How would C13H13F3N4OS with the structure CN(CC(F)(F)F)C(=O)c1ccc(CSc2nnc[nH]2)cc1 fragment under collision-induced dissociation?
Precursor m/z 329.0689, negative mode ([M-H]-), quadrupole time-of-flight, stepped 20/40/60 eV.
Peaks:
m/z	rel_int [%]	assignment
98.990	100
329.070	50	C13H12F3N4OS-
309.063	26	C13H11F2N4OS-
70.984	12
